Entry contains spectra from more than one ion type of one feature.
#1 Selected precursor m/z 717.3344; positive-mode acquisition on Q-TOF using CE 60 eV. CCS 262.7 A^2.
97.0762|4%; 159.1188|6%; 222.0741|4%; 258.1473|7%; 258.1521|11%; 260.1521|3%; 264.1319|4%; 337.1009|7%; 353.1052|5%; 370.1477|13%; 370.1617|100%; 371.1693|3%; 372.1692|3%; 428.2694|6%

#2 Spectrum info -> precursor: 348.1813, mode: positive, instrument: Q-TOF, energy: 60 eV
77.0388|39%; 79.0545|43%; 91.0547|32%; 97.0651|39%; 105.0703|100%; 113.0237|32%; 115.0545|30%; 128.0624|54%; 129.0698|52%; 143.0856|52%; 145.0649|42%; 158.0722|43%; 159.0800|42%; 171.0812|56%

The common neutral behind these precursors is 347.1726 from 717.3344 as [2M+Na]+; 347.1740 from 348.1813 as [M+H]+.
{"formula": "C19H25NO5", "fragments": "from the [2M+Na]+ precursor, 370.1617 C19H25NNaO5+; 258.1473 C14H21NNaO2+; 222.0741 C9H13NNaO4+; 159.1188 C12H15+", "smiles": "O=C(NCC1(c2cc(C)ccc2OC)CCOCC1)C1CC1C(=O)O"}
